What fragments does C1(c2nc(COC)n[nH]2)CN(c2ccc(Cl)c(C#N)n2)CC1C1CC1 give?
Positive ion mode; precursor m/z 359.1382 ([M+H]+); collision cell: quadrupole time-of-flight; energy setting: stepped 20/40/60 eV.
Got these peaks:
77.040; 6 / 91.055; 8
118.066; 5 / 133.068; 7
134.097; 8 / 136.991; 11
142.053; 5 / 146.097; 6
147.080; 6 / 162.103; 26
166.017; 18 / 177.022; 6
194.130; 5 / 204.033; 36
216.033; 8 / 230.048; 6
246.080; 29 / 299.107; 16
327.112; 37 / 359.139; 100
CCS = 181.1
